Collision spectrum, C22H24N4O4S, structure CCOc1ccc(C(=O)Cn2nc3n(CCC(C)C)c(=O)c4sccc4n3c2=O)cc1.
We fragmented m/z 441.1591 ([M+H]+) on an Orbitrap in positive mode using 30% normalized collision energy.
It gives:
- 163.075: 5 [C10H11O2+]
- 176.070: 5
- 204.065: 2
- 221.012: 9 [C8H5N4O2S+]
- 291.090: 100 [C13H15N4O2S+]
